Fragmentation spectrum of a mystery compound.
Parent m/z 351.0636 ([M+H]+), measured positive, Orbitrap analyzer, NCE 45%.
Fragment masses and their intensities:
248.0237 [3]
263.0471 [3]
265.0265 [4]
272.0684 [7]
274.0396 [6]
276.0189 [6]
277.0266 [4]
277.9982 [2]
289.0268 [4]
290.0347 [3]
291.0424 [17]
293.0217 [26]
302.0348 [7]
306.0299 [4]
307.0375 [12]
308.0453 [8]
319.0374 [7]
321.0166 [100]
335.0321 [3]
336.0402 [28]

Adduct [M+H]+ -> M = 351.0636 - 1.0073 = 350.0563 Da
Mass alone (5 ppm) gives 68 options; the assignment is C17H15ClO6, error +1.7 ppm, RDBE 10.
Annotated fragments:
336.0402 C16H13ClO6+, loss of a methyl radical (CH3)
321.0166 C15H10ClO6+, loss of C2H6
307.0375 C15H12ClO5+, loss of C2H4O
293.0217 C14H10ClO5+, loss of C3H6O
291.0424 C15H12ClO4+, loss of C2H4O2
Interpreted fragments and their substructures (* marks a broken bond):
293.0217 *C(=O)C=C(C)C1(*)Oc2c(Cl)c(OC)cc(OC)c2C1=O
Final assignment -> Dehydrogriseofulvin, C17H15ClO6, COC1=CC(=O)C=C(C)C12Oc1c(Cl)c(OC)cc(OC)c1C2=O
NPClassifier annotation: Polyketides; Aromatic polyketides
